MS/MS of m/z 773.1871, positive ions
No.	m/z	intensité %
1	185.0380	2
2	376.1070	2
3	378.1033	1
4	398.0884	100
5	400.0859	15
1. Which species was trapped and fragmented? [2M+Na]+
2. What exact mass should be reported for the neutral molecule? 375.0986
3. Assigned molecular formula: C18H18ClN3O4
4. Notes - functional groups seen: methoxy, benzene ring, aryl chloride
5. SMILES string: COc1ccc(Cc2noc(-c3noc4c3CCCC4)n2)c(Cl)c1OC
6. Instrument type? Bruker timsTOF Pro 2
7. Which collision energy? 40 eV
8. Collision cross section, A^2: 254.2
